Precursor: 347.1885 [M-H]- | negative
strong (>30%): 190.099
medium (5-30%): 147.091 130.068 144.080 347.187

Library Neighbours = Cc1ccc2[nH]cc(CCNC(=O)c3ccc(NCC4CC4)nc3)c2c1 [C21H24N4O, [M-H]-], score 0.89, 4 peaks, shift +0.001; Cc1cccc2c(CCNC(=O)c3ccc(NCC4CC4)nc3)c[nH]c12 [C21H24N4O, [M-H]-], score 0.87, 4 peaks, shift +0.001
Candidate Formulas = C21H24N4O (+2.2 ppm), C19H29N2O2P (-2.6 ppm), C17H30ClFN2O2 (-6.3 ppm), C14H29N4O4P (+9.0 ppm); 34 CHNOPSFCl formulas within 10 ppm
Formula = C21H24N4O
Fragments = 190.099 C10H12N3O-, 147.091 C9H11N2-, 144.080 C10H10N-, 130.068 C9H8N-
Smiles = Cc1cccc2[nH]cc(CCNC(=O)c3ccc(NCC4CC4)nc3)c12
Name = 6-[(cyclopropylmethyl)amino]-N-[2-(4-methyl-1H-indol-3-yl)ethyl]pyridine-3-carboxamide
Instrument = Bruker timsTOF Pro 2
Collision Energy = 40 eV
Ccs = 193.2
